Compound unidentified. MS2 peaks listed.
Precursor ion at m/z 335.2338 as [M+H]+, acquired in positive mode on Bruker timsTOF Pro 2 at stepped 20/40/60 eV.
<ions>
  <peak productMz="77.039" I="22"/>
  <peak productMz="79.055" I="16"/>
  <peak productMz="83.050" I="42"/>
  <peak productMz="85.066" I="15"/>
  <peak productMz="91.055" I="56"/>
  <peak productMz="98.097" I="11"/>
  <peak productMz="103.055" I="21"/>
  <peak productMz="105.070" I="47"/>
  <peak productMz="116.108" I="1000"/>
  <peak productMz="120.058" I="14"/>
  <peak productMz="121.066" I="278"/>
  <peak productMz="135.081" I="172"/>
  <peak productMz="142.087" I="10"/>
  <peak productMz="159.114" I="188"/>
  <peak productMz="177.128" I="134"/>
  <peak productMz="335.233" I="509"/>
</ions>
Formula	C19H30N2O3
Groups	methoxy; urea; benzene ring
Smiles	CC(C)(C)C(NC(=O)N(C)CC1CCOC1)c1cccc(OC)c1
